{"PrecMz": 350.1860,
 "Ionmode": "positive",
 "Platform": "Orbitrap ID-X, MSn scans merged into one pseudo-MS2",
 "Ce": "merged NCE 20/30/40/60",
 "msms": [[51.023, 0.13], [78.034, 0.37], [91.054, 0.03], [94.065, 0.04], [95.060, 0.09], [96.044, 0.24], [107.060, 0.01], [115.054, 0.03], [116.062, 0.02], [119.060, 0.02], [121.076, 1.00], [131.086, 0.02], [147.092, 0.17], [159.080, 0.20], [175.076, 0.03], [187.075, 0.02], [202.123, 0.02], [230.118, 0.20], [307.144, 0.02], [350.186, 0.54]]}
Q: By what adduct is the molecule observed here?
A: [M+H]+
Q: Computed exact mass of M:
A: 349.1790
Q: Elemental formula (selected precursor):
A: C21H24N3O2+
Q: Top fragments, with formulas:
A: 159.080 C11H11O+, 121.076 C7H9N2+, 78.034 C5H4N+
Q: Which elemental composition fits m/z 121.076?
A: C7H9N2+
Q: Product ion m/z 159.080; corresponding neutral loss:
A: C10H13N3O
Q: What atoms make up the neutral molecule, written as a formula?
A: C21H23N3O2
Q: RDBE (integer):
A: 12
Q: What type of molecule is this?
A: Diazinanes
Q: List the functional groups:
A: tertiary amine, benzene ring, pyridine, piperazine
Q: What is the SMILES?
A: Cc1cc(C)c2c(CN3CCN(c4ccccn4)CC3)cc(=O)oc2c1
Q: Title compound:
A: 5,7-dimethyl-4-{[4-(pyridin-2-yl)piperazin-1-yl]methyl}-2H-chromen-2-one
